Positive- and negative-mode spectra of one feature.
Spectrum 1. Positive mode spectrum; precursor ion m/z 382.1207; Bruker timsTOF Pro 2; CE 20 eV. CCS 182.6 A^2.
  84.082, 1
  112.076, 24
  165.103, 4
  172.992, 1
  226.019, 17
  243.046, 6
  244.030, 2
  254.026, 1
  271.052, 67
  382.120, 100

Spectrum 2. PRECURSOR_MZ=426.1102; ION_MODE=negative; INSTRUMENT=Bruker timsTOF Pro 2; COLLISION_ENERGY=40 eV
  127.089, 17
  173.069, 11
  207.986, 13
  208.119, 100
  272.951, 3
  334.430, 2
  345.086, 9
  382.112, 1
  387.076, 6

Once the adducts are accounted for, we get 381.1134 from 382.1207 as [M+H]+; 381.1120 from 426.1102 as [M+HCOO]-.
- What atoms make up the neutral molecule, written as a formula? C17H21Cl2N5O
- Main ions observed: from the [M+HCOO]- precursor, 208.119 C9H14N5O-, 127.089 C6H11N2O-
- Proposed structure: O=C(NCc1cn(CCc2cc(Cl)ccc2Cl)nn1)C1CCNCC1
